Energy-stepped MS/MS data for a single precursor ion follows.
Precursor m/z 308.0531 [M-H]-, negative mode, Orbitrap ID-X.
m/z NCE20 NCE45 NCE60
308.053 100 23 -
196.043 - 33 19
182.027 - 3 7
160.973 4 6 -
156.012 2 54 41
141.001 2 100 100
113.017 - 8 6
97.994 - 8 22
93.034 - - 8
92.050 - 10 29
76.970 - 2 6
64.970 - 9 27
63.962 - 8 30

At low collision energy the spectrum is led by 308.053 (C13H14N3O2S2-); at high energy, 141.001 (C6H5O2S-) takes over.
1. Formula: C13H15N3O2S2
2. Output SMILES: O=S(=O)(NC1CCN(c2nccs2)C1)c1ccccc1
